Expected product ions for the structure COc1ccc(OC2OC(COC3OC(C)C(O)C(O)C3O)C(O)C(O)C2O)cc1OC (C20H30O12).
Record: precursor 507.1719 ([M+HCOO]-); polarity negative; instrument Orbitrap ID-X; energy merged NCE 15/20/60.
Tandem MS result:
307.102 100 C12H19O9-
163.061 51 C6H11O5-
59.014 47 C2H3O2-
103.040 25 C4H7O3-
125.024 24 C6H5O3-
101.024 23 C4H5O3-
71.014 21 C3H3O2-
89.024 19 C3H5O3-
